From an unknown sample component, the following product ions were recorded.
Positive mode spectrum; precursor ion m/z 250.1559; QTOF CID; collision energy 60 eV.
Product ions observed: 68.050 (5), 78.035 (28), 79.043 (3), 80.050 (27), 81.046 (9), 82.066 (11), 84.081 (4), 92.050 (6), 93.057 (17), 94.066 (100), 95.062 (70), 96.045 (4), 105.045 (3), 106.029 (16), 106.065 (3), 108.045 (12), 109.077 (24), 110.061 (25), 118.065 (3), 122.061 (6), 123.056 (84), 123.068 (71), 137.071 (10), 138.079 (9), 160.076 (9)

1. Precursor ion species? [M+H]+
2. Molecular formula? C13H19N3O2
3. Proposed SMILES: c1(CNC2C(=O)NCC2(C)C)ccn(C)c(=O)c1
